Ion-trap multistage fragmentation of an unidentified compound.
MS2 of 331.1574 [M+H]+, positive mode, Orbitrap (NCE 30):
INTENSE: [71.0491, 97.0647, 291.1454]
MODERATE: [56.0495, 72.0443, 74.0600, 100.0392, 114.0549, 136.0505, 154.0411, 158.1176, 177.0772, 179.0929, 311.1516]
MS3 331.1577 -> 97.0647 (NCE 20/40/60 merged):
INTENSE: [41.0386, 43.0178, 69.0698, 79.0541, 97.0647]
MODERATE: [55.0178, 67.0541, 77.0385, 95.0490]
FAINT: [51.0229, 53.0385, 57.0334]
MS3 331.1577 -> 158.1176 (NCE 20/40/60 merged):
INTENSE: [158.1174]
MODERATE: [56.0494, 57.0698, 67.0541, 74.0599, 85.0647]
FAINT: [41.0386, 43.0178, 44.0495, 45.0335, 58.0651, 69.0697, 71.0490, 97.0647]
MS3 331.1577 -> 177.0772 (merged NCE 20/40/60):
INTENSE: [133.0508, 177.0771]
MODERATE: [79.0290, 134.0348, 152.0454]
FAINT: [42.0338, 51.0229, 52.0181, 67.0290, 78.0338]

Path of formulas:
C14H21F2N4O3+ -(C8H12F2N4O2)-> C6H9O+
C14H21F2N4O3+ -(C6H5F2N3O)-> C8H16NO2+
C14H21F2N4O3+ -(C6H12F2O2)-> C8H9N4O+
Q: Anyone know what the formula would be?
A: C14H20F2N4O3
Q: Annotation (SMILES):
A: Cn1ncc(NC(=O)N2CCOC(C3CCCO3)C2)c1C(F)F
